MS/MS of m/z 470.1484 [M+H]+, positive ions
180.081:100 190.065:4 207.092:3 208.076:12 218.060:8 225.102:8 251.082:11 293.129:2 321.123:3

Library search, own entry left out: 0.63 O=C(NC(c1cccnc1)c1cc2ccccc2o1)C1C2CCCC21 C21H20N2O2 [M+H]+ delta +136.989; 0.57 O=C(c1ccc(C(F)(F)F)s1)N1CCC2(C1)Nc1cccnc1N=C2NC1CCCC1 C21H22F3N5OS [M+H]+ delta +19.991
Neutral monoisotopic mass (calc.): 469.1425
What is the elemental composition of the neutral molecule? C22H20F5N3O3
Identify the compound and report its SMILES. CC(C)(C(=O)NCC(F)(F)C(F)(F)F)C(=O)NC1C(=O)Nc2ccccc2-c2ccccc21
Instrument: Orbitrap ID-X
Collision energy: 30% (normalized)
